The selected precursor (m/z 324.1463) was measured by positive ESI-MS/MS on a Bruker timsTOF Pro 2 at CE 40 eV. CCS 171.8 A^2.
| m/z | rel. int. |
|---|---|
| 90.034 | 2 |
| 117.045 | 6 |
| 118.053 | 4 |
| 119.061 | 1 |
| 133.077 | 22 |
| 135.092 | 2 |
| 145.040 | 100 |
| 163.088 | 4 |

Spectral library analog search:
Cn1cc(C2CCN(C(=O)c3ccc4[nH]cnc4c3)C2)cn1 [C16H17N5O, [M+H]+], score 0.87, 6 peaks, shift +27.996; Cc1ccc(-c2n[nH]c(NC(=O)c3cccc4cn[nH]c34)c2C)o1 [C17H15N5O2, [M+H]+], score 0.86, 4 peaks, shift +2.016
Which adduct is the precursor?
[M+H]+
Formula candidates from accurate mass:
C17H17N5O2 (+2.5 ppm), C13H25NO6S (-3.8 ppm), C11H22ClN5O4 (+9.3 ppm); 35 CHNOPSFCl formulas within 10 ppm
What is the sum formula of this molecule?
C17H17N5O2
Which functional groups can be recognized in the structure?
amide, pyrimidine
Inferred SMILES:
O=C(NC1(c2ncccn2)CCOCC1)c1ccc2cccnn12
